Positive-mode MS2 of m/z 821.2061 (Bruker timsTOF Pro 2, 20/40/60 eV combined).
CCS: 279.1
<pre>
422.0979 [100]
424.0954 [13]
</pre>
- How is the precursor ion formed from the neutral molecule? [2M+Na]+
- What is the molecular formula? C20H21N3O2S2
